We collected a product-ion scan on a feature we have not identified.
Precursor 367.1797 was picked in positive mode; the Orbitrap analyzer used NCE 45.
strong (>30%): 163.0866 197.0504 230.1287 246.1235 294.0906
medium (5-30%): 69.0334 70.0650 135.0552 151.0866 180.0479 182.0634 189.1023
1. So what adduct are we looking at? [M+H]+
2. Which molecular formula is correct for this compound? C17H26N4O3S
3. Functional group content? sulfonamide
4. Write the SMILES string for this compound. CCn1c(C)c(-c2nc(C3CC3)no2)c(S(=O)(=O)NCC(C)C)c1C
5. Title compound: 4-(3-CYCLOPROPYL-1,2,4-OXADIAZOL-5-YL)-1-ETHYL-2,5-DIMETHYL-N-(2-METHYLPROPYL)-1H-PYRROLE-3-SULFONAMIDE
